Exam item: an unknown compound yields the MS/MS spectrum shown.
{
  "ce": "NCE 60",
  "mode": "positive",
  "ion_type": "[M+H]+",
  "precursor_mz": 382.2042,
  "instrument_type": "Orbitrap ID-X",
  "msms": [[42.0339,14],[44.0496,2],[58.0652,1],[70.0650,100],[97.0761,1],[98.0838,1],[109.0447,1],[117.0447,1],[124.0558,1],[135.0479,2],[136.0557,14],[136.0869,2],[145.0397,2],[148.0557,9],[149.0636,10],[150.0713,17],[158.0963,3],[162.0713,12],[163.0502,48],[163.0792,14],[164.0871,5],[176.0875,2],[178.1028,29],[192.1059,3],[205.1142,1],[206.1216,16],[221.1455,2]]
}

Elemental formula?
C21H24FN5O
SMILES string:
CC(NC(=O)c1cn2ccccc2n1)c1cc(F)ccc1N1CCN(C)CC1
